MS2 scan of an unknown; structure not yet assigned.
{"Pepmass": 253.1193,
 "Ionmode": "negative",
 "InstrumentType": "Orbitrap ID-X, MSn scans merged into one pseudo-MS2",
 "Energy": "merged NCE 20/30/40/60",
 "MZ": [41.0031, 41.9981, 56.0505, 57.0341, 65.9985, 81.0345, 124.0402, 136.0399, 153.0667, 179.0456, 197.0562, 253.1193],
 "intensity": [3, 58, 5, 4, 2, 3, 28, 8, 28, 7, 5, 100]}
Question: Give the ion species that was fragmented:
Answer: [M-H]-
Question: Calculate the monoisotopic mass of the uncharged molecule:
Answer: 254.1267
Question: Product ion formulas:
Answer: 153.0667 C7H9N2O2-; 124.0402 C6H6NO2-; 41.9981 CNO-
Question: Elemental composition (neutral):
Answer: C12H18N2O4
Question: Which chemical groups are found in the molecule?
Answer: lactam; ketone; carbamate
Question: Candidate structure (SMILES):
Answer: CC(C)(C)OC(=O)N1CC2(CC(=O)CC(=O)N2)C1
